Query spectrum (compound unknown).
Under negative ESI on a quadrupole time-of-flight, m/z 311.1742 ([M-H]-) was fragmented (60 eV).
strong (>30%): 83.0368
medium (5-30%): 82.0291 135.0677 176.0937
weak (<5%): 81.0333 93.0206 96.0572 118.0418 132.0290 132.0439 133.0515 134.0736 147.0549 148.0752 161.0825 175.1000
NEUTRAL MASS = 312.1811
PRECURSOR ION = C15H19N8-
FRAGMENTS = 176.0937 C8H10N5-; 175.1000 C9H11N4-; 135.0677 C6H7N4-
FORMULA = C15H20N8
RDBE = 10
GROUPS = aniline nitrogen; pyrimidine
SMILES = N(c1cc(CCC)nc2ncnn12)C1CCc2nc(C)nn2C1
